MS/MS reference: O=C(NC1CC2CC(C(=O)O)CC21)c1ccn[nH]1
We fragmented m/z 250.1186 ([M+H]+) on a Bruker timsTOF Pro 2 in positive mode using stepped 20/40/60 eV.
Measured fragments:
mz,intensity
77.0392,43
91.0547,43
93.0706,71
95.0245,100
112.0511,45
121.0655,8
204.1140,23
232.1090,10
